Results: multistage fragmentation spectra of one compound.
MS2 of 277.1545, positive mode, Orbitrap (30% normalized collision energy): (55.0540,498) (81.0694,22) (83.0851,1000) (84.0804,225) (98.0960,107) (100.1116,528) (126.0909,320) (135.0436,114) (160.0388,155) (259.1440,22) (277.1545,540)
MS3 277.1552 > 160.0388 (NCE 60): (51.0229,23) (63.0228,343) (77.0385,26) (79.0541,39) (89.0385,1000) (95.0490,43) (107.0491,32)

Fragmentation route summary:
C15H21N2O3+ -(C6H15NO)-> C9H6NO2+
- Which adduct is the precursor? [M+H]+
- Which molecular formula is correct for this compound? C15H20N2O3
- Best-matching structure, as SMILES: CC1(C)CCCN1C(=O)NCc1cccc(C(=O)O)c1
